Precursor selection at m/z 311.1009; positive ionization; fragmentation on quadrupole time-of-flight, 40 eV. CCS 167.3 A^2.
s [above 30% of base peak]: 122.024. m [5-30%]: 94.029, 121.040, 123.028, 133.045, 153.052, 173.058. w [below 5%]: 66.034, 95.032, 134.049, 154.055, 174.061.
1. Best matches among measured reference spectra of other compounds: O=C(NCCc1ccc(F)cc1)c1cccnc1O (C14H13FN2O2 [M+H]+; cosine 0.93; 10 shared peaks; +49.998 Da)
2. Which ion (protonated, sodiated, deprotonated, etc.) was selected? [M+H]+
3. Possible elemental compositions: C8H13F3N8S (+0.1 ppm), C15H13F3N2O2 (+2.3 ppm), C18H12F2N2O (+6.0 ppm); 59 CHNOPSFCl formulas within 10 ppm
4. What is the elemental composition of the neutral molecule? C15H13F3N2O2
5. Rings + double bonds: 9
6. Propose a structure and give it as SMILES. O=C(NCCc1ccc(C(F)(F)F)cc1)c1cccnc1O
